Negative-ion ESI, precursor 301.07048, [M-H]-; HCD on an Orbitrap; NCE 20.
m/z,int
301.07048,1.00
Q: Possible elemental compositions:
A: C15H9F3N4 (-0.6 ppm), C9H19O9P (+3.6 ppm), C11H18Cl2F2N2O (+4.4 ppm); 30 CHNOPSFCl formulas within 5 ppm
Q: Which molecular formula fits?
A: C15H9F3N4
